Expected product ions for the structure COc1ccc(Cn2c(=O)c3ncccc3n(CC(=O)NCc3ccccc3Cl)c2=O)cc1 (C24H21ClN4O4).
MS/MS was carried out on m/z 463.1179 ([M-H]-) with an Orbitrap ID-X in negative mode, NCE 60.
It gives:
MAJOR, > 30 %: 282.088,267.065,161.022 | MODERATE, 5–30 %: 133.040,118.029,41.998,133.028,146.035
